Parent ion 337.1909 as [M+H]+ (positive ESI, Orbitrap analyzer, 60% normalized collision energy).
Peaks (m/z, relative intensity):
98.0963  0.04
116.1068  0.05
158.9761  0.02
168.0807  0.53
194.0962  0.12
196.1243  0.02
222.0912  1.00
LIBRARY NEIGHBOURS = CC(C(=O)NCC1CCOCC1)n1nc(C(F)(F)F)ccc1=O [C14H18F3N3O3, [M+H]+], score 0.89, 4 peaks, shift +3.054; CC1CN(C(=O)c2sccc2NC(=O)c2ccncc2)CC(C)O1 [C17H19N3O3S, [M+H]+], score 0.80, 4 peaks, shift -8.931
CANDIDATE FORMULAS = C21H24N2O2 (-0.5 ppm), C12H26FN6O2P (-0.8 ppm), C18H28ClF3 (+1.4 ppm); 15 CHNOPSFCl formulas within 5 ppm
FORMULA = C21H24N2O2
FRAGMENTS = 222.0912 C15H12NO+, 194.0962 C14H12N+
GROUPS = amide; ketone; benzene ring
SMILES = CC1(C)C2(C)CCC1(C(=O)Nc1ccccc1-n1cccc1)CC2=O
